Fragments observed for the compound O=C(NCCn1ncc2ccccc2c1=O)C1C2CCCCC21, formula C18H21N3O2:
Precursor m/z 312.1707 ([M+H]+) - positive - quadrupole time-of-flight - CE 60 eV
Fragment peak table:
strong [over 30%]:
67.055 [C5H7+] 77.039 [C6H5+] 79.055 [C6H7+] 81.034 [C5H5O+] 93.071 [C7H9+] 95.086 [C7H11+] 104.050 [C7H6N+] 132.045 147.056 [C8H7N2O+] 173.071 [C10H9N2O+]
medium [5 to 30%]:
81.071 [C6H9+] 91.055 [C7H7+] 105.070 [C8H9+] 123.081 [C8H11O+] 129.046 [C8H5N2+]
